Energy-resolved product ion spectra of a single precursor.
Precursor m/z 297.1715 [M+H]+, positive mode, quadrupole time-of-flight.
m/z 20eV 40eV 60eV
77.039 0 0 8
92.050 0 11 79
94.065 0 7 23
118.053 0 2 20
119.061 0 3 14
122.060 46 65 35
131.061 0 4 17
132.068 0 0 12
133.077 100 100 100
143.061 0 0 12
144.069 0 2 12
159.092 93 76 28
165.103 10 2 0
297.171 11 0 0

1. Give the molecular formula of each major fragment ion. 165.103 C9H13N2O+; 159.092 C10H11N2+; 144.069 C9H8N2+; 143.061 C9H7N2+; 133.077 C8H9N2+; 132.068 C8H8N2+; 131.061 C8H7N2+; 122.060 C7H8NO+
2. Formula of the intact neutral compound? C17H20N4O
3. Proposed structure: COc1ccc(CNC(C)c2nc3ccccc3n2C)cn1
4. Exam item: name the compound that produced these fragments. [(6-methoxypyridin-3-yl)methyl][1-(1-methyl-1H-1,3-benzodiazol-2-yl)ethyl]amine
